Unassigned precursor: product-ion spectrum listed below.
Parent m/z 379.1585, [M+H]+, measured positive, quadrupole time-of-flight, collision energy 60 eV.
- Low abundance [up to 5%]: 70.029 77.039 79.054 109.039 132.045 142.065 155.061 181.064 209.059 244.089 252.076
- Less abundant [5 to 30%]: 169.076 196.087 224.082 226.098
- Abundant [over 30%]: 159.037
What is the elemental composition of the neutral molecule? C18H20F2N4O3. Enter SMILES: Cc1ccc(NC(=O)c2cnn(C)c2C(F)F)cc1C(=O)N1CCOCC1.
